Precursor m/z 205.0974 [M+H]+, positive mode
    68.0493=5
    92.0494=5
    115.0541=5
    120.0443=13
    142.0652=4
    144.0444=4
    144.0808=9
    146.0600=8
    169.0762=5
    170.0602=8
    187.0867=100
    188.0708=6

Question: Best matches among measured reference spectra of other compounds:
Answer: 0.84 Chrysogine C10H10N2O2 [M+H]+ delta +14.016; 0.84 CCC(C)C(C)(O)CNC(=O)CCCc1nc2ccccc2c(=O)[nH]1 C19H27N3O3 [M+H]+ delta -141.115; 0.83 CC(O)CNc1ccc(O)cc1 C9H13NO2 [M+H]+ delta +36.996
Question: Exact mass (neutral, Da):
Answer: 204.0899
Question: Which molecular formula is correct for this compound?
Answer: C11H12N2O2
Question: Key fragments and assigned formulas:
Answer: 188.0708 C11H10NO2+, 187.0867 C11H11N2O+, 170.0602 C11H8NO+, 169.0762 C11H9N2+, 144.0444 C9H6NO+, 142.0652 C10H8N+
Question: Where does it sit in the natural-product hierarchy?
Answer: Alkaloids > Anthranilic acid alkaloids > Quinazoline alkaloids
Question: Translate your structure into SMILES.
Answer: OCCCc1nc(O)c2ccccc2n1
Question: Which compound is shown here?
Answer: Pegamine
Question: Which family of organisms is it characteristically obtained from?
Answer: Nitrariaceae
Question: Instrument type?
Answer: Orbitrap ID-X
Question: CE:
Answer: 45% (normalized)
